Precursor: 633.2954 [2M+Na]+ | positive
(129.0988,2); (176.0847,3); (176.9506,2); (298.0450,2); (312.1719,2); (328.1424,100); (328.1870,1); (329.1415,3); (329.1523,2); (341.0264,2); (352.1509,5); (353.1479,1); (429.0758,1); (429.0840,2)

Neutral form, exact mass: 305.1540. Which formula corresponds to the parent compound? C16H20FN3O2. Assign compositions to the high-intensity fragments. 176.0847 C9H12FNNa+. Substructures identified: amide; methoxy; tertiary amine; nitrile; benzene ring; pyrrolidine; aryl fluoride. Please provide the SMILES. CNC(=O)C1(COC)CCCN1Cc1cccc(C#N)c1F. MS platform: Bruker timsTOF Pro 2. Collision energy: stepped 20/40/60 eV. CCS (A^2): 236.6.
